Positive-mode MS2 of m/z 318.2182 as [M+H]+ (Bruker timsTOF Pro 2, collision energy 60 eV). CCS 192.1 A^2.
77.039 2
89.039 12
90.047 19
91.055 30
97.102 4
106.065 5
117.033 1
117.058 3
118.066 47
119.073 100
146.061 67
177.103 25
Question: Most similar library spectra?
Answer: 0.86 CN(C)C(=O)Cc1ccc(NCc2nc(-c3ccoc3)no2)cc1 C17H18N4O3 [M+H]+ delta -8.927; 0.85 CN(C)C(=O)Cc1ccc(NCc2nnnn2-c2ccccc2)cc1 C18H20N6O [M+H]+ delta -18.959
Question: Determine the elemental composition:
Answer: C18H27N3O2
Question: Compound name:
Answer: 2-({4-[(methylcarbamoyl)methyl]phenyl}amino)-N-(2-methylcyclohexyl)acetamide
Question: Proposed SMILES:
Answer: CNC(=O)Cc1ccc(NCC(=O)NC2CCCCC2C)cc1
